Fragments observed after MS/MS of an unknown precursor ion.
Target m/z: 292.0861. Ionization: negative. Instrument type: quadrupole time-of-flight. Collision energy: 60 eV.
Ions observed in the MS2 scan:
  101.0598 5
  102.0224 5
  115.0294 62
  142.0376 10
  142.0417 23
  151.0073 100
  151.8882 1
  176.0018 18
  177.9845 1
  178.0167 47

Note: [M-H]- assumed; M = 292.0861 + 1.0073 = 293.0934 Da.
Of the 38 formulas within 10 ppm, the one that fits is C14H16ClN3O2 (+0.9 ppm, RDBE 8).
The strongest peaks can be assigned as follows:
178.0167 C8H5ClN3-, loss of C6H10O2
176.0018 C8H3ClN3-, loss of C6H12O2
142.0417 C8H4N3-, loss of C6H11ClO2
101.0598 C5H9O2-, loss of C9H6ClN3
What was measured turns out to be CCOC(=O)C(C)CNc1ncnc2cc(Cl)ccc12, i.e. C14H16ClN3O2.
